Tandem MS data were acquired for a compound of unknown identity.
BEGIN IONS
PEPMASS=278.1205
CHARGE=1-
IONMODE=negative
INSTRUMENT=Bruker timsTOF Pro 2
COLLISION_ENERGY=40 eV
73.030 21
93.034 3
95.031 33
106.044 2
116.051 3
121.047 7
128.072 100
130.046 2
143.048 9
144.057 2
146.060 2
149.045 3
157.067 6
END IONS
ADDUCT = [M-H]-
FORMULA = C15H18FNO3
SMILES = CC(C(=O)O)N(C(=O)CCc1ccccc1F)C1CC1
